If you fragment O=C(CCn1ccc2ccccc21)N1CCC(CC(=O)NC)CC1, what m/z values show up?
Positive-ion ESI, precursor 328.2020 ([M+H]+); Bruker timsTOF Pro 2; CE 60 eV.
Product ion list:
- MINOR: 80.0497, 81.0702, 83.0494, 83.0864, 98.0971, 128.0500, 132.0806, 140.1077
- MODERATE: 77.0389, 82.0655, 103.0549, 126.0917
- MAJOR: 130.0662
Ion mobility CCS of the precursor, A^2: 173.2
